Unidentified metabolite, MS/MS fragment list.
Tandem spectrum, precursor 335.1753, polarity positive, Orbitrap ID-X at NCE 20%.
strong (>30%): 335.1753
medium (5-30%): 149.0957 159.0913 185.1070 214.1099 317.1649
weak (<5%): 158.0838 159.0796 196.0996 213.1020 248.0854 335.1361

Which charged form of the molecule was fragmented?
[M+H]+
What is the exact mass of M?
334.1681
What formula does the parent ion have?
C21H23N2O2+
Determine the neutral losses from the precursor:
H2O (water) to 317.1649
Which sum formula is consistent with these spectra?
C21H22N2O2
Double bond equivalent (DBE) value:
12
Can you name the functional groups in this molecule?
amide; benzene ring; pyridine
2D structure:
O(c1ccc(C)c(C)c1)C(C)C(=O)Nc1cccc2ccc(C)nc12
